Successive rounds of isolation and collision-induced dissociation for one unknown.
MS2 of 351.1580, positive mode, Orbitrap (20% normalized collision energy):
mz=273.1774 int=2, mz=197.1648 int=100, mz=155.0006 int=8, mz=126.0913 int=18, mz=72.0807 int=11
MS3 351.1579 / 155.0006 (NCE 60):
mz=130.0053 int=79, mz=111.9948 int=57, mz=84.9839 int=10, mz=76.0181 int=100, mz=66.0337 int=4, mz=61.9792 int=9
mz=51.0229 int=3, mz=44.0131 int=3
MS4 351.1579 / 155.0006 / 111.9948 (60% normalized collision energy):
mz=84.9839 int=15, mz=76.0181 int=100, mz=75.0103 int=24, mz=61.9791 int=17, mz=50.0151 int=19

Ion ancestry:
C17H24ClN4O2+, minus C11H20N2O gives C6H4ClN2O+, minus CHNO gives C5H3ClN+
In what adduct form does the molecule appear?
[M+H]+
Which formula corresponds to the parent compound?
C17H23ClN4O2
Top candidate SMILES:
O=C(CC1CCN(C(=O)Nc2cc(Cl)ccn2)CC1)N1CCCC1
